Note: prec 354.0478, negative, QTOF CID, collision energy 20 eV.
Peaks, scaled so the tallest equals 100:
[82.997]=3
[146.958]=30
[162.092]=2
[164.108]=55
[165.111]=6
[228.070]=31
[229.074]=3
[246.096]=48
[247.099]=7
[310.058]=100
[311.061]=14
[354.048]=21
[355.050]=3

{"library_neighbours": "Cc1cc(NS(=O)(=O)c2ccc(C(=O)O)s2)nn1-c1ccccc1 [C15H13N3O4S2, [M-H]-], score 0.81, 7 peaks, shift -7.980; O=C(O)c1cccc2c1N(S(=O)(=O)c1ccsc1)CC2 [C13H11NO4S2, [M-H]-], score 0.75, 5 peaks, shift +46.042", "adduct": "[M-H]-", "candidate_formulas": "C8H19Cl2N3O8 (+0.4 ppm), C15H17NO5S2 (+0.7 ppm), C8H12ClF2N9OS (+2.4 ppm), C10H17F4NO4S2 (+4.4 ppm); 121 CHNOPSFCl formulas within 10 ppm", "formula": "C15H17NO5S2", "neutral_losses": "CO2 (carbon dioxide) to 310.058", "smiles": "CC(C)CN(c1cccc(O)c1)S(=O)(=O)c1cc(C(=O)O)cs1"}
